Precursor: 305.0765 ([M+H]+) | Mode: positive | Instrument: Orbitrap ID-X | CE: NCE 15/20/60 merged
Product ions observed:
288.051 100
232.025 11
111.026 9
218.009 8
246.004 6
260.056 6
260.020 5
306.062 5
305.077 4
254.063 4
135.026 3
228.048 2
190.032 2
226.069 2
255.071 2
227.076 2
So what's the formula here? C15H16N2OS2. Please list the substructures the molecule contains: amide, thiophene. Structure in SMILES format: Cc1ccc(C=Nc2sc3c(c2C(N)=O)CCCC3)s1.
